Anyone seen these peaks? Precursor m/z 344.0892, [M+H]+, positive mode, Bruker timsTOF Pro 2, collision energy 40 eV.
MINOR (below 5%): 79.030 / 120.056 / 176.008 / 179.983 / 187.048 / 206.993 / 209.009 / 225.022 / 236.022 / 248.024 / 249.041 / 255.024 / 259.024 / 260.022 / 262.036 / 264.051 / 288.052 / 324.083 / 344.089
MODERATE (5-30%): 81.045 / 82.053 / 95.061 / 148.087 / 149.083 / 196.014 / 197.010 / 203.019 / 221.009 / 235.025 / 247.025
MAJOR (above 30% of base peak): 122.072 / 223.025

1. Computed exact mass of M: 343.0812
2. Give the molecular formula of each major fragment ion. 223.025 C8H7ClF3N2+, 149.083 C7H9N4+, 148.087 C8H10N3+, 122.072 C6H8N3+, 81.045 C4H5N2+
3. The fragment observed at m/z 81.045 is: C4H5N2+
4. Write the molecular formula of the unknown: C14H13ClF3N5
5. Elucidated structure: FC(F)(F)c1cnc(N2CCN(c3cnccn3)CC2)c(Cl)c1
